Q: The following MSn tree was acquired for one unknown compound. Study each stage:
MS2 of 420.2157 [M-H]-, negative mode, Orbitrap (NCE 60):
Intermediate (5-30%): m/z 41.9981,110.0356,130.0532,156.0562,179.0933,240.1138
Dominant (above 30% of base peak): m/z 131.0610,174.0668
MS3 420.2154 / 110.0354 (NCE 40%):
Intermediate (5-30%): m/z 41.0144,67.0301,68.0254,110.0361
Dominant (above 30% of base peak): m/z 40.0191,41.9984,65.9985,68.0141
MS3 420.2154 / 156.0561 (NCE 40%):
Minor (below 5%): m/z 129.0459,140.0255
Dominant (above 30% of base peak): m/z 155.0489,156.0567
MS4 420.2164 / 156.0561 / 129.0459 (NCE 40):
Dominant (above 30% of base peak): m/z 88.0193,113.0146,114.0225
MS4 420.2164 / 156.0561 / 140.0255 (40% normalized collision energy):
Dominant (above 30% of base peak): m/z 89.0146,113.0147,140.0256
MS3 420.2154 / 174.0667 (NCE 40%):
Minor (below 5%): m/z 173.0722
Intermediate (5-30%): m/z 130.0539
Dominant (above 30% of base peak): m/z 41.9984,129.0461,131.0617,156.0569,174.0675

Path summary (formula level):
C22H26N7O2-, minus C13H20N4O2 gives C9H6N3-, minus CHN gives C8H5N2-
C22H26N7O2-, minus C13H20N4O2 gives C9H6N3-, minus CH4 gives C8H2N3-
C22H26N7O2-, minus C13H18N4O gives C9H8N3O-
Q: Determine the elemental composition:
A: C22H27N7O2
Q: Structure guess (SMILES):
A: Cc1nc2c(C(=O)NC3CCCN(c4cc(N5CCOCC5)ncn4)C3)cccc2[nH]1
